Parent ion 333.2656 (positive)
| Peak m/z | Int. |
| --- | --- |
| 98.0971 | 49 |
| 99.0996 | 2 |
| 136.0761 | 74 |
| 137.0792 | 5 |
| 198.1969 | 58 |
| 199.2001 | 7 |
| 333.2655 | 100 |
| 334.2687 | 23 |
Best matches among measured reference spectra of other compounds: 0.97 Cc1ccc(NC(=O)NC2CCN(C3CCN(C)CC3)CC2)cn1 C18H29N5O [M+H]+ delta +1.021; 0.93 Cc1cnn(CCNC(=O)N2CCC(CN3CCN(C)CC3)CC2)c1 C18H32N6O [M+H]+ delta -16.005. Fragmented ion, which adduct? [M+H]+. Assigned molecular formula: C19H32N4O. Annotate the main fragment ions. 198.1969 C11H24N3+, 136.0761 C8H10NO+, 98.0971 C6H12N+. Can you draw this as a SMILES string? CC(C)c1[nH]ccc1C(=O)N1CCN(C2CCN(C)CC2)C(C)C1. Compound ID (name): 2-methyl-1-(1-methylpiperidin-4-yl)-4-[2-(propan-2-yl)-1H-pyrrole-3-carbonyl]piperazine. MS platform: Bruker timsTOF Pro 2. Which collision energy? 20 eV. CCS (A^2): 180.8.
